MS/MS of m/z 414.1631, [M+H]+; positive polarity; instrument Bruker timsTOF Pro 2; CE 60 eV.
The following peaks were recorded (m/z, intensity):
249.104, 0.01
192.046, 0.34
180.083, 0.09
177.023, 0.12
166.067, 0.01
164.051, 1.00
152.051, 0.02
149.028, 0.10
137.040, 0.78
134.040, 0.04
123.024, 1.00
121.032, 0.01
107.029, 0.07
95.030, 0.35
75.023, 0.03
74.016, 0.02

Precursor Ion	C22H22F2N3O3+
Formula	C22H21F2N3O3
Rdbe	13
Smiles	COc1ccc(F)c2[nH]c(C(=O)N3CCCN(C(=O)c4cccc(F)c4)CC3)cc12
